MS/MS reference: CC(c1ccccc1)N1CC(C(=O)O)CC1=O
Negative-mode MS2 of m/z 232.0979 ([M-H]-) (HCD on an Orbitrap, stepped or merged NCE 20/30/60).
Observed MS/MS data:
232.0974 100 C13H14NO3-
188.1075 23 C12H14NO-
118.0659 5 C8H8N-
202.0868 5 C12H12NO2-
146.0607 3 C9H8NO-
44.9977 3 CHO2-
